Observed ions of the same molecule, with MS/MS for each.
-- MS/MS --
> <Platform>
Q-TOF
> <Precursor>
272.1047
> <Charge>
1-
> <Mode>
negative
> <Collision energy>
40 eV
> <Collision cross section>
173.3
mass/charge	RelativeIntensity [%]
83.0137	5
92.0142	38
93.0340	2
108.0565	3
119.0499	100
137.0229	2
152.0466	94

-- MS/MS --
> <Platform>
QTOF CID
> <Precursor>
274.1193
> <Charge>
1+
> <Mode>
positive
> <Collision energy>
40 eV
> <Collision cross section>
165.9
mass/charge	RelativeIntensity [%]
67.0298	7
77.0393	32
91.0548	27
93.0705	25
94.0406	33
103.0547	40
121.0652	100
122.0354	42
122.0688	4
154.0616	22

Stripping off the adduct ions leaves 273.1120 from 272.1047 as [M-H]-; 273.1120 from 274.1193 as [M+H]+.
formula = C14H15N3O3
fragments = from the [M+H]+ precursor, 122.0354 C5H4N3O+; 121.0652 C8H9O+; 103.0547 C8H7+; 94.0406 C4H4N3+; 77.0393 C6H5+
smiles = COC(=O)c1ccc(NC(C)c2cccc(O)c2)nn1
